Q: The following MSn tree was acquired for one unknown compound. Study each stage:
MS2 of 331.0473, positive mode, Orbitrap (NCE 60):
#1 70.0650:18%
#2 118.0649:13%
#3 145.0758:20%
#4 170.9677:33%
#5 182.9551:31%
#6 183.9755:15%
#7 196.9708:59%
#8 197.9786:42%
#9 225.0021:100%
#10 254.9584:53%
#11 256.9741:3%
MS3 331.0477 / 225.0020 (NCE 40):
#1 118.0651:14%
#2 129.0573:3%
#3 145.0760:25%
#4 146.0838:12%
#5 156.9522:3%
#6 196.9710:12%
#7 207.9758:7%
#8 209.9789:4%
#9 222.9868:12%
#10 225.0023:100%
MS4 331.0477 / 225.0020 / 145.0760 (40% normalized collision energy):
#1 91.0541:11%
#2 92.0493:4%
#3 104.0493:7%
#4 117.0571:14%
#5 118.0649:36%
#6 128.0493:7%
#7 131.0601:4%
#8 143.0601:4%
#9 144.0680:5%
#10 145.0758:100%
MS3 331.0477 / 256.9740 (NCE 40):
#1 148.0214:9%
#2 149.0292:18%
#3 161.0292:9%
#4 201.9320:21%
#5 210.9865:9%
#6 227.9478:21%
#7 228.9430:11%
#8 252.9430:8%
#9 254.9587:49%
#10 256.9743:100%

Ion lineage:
C13H20BrN2OS+, minus C4H10OS gives C9H10BrN2+, minus BrH gives C9H9N2+
C13H20BrN2OS+, minus C4H10O gives C9H10BrN2S+
adduct: [M+H]+
formula: C13H19BrN2OS
smiles: CC(C)(C)[S+]([O-])N1CCCC1c1cncc(Br)c1
name: 3-bromo-5-((S)-1-((S)-tert-butylsulfinyl)pyrrolidin-2-yl)pyridine
